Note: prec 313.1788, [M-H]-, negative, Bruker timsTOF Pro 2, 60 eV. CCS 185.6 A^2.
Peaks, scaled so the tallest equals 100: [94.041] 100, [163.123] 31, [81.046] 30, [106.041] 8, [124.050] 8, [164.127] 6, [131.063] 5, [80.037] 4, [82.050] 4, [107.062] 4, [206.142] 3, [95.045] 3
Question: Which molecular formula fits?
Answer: C16H22N6O
Question: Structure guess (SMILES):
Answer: C1CCCC(n2ncc(C(=O)NCc3cncnc3N)c2C)C1
